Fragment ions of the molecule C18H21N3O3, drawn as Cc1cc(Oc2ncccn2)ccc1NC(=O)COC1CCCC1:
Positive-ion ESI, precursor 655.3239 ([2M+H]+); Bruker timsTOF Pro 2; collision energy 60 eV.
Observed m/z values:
97.040 15 C4H5N2O+, 106.066 8 C7H8N+, 146.060 5 C9H8NO+, 164.071 2 C9H10NO2+, 199.087 6, 202.098 31 C11H12N3O+, 212.082 7 C12H10N3O+, 214.098 5 C12H12N3O+, 217.097 4, 242.093 6 C13H12N3O2+, 260.104 100 C13H14N3O3+
